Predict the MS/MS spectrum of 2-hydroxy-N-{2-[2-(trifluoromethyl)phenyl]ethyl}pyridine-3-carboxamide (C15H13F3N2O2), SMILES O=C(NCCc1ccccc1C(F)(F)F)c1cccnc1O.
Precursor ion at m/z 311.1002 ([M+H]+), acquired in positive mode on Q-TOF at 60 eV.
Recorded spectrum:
66.034;8 / 67.017;3 / 77.038;3 / 94.029;100 / 103.027;2 / 103.051;3 / 103.055;9 / 122.024;74 / 130.065;12 / 133.045;83 / 150.071;12 / 153.051;14 / 173.056;3
CCS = 163.1
